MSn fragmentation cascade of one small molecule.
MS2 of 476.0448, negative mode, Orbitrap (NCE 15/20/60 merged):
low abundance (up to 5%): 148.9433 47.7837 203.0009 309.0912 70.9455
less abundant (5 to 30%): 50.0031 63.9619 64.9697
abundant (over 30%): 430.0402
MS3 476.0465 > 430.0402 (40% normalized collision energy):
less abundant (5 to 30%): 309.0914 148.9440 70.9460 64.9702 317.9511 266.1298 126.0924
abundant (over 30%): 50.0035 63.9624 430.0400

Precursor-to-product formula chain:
C18H20Cl2N3O6S- -(CH2O2)-> C17H18Cl2N3O4S-
- Ion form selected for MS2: [M+HCOO]-
- Anyone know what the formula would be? C17H19Cl2N3O4S
- Proposed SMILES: O=c1c(Cl)c(Cl)cnn1-c1ccc(S(=O)(=O)NC2CCC(CO)CC2)cc1
